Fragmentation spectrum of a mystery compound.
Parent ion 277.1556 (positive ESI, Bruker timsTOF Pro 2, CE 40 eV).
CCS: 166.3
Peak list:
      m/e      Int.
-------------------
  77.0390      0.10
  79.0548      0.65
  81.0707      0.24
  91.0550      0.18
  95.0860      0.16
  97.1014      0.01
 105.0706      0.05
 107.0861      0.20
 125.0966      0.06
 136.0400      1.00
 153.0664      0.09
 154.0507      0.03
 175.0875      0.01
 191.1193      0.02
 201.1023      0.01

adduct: [M+H]+
neutral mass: 276.1474
fragments: 153.0664 C7H9N2O2+, 136.0400 C7H6NO2+, 107.0861 C8H11+, 95.0860 C7H11+, 91.0550 C7H7+, 81.0707 C6H9+, 79.0548 C6H7+, 77.0390 C6H5+
formula: C15H20N2O3
rdbe: 7
groups: amide
smiles: O=C(NC1CCOC12CCCC2)c1cc(C2CC2)on1
name: 5-cyclopropyl-N-{1-oxaspiro[4.4]nonan-4-yl}-1,2-oxazole-3-carboxamide
